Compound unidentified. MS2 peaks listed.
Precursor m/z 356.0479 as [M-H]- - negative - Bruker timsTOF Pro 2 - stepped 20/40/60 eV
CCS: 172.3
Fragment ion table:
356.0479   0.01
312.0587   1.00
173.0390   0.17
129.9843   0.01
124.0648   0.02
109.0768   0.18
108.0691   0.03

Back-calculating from [M-H]-, 356.0479 + 1.0073 yields a neutral mass of 357.0552 Da.
Accurate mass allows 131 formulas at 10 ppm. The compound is C14H16ClN3O4S (+0.5 ppm, 8 rings plus double bonds).
Fragments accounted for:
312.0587 C13H15ClN3O2S-, loss of carbon dioxide (CO2)
173.0390 C6H9N2O2S-, loss of C8H6ClNO2
109.0768 C6H9N2-, loss of C8H6ClNO4S
Cleavage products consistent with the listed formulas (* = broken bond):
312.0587 *c1c(Cl)ccc(C)c1NS(=O)(=O)c1cn(C(C)C)cn1
173.0390 *S(=O)(=O)c1cn(C(C)C)cn1
109.0768 *c1cn(C(C)C)cn1
Conclusion: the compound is Cc1ccc(Cl)c(C(=O)O)c1NS(=O)(=O)c1cn(C(C)C)cn1, formula C14H16ClN3O4S.
